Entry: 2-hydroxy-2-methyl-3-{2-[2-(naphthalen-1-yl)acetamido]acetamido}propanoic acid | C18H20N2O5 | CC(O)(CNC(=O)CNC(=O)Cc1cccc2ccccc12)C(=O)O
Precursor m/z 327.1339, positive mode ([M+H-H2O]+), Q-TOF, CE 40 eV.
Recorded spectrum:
84.0443 = 45; 102.0552 = 26; 112.0397 = 98; 115.0546 = 40; 130.0502 = 236; 141.0702 = 1000; 153.0710 = 32; 159.0765 = 153
